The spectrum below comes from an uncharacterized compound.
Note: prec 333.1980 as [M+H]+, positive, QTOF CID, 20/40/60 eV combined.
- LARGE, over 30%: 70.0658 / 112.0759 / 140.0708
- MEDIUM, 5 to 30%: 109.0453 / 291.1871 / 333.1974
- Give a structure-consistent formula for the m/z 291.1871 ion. C17H24FN2O+
- Observed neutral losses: C2H2O (ketene) to 291.1871
- Indicative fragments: 109.0453 = fluorobenzyl, 70.0658 = pyrrolinium (proline/pyrrolidine immonium)
- Formula: C19H25FN2O2
- Calc. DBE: 8
- Please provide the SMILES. CC(=O)N1CCCC1C(=O)NCC1(c2ccc(F)cc2)CCCC1
